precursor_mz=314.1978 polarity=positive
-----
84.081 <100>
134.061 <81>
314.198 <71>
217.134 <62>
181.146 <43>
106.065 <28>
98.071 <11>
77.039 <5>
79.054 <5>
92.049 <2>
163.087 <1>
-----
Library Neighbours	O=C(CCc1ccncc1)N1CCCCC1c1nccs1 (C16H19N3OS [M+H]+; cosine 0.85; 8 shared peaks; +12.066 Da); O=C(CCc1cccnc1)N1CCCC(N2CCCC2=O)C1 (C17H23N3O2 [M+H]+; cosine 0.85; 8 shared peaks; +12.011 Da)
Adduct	[M+H]+
Candidate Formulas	C9H25ClFN9 (-0.1 ppm), C17H23N5O (+0.8 ppm), C14H24FN5O2 (-2.8 ppm), C12H29FN3O3P (-8.1 ppm); 18 CHNOPSFCl formulas within 10 ppm
Formula	C17H23N5O
Rdbe	9
Smiles	Cc1ccc(CC(=O)N2CCCC(n3nc(C)nc3C)C2)cn1
Instrument	Bruker timsTOF Pro 2
Collision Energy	20/40/60 eV combined
Ccs	172.2
